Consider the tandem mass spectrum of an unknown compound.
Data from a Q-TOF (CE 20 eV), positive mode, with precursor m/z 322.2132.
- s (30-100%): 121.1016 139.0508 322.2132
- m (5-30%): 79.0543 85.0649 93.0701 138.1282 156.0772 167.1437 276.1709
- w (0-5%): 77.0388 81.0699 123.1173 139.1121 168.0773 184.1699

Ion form [M+H]+; neutral M computed as 322.2132 - 1.0073 = 321.2059.
There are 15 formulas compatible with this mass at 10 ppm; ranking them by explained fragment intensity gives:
C17H27N3O3 +2.1 ppm, 95%
C11H28N7O2P +5.3 ppm, 75%
C15H26F3N3O +9.7 ppm, 72%
C12H25F2N7O -9.2 ppm, 67%
C17H27N3O3 was retained as the molecular formula: +2.1 ppm, RDBE 6, best fragment agreement.
The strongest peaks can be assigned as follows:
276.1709 C15H22N3O2+, loss of ethanol (C2H6O)
167.1437 C11H19O+, loss of C6H9N3O2
156.0772 C6H10N3O2+, loss of C11H18O
139.0508 C6H7N2O2+, loss of C11H21NO
138.1282 C9H16N+, loss of C8H12N2O3
121.1016 C9H13+, loss of C8H15N3O3
93.0701 C7H9+, loss of C10H19N3O3
85.0649 C5H9O+, loss of C12H19N3O2
79.0543 C6H7+, loss of C11H21N3O3
So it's CCOC1CC(NC(=O)CCc2nc(C)no2)C12CCCCC2, which fits C17H27N3O3.
